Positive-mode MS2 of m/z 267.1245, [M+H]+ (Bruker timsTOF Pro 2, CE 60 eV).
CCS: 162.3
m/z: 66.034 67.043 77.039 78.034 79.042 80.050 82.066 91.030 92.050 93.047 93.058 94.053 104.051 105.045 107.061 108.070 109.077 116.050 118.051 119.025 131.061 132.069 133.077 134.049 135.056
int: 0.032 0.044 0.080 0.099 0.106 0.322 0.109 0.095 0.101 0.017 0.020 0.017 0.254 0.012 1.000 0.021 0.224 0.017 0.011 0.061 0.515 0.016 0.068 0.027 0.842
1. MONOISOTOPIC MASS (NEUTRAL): 266.1168
2. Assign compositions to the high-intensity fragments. 135.056 C7H7N2O+; 131.061 C8H7N2+; 109.077 C6H9N2+; 107.061 C6H7N2+; 92.050 C6H6N+; 80.050 C5H6N+; 79.042 C5H5N+; 78.034 C5H4N+
3. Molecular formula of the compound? C15H14N4O
4. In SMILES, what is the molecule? Cc1ncccc1NC(=O)Cc1c[nH]c2ncccc12
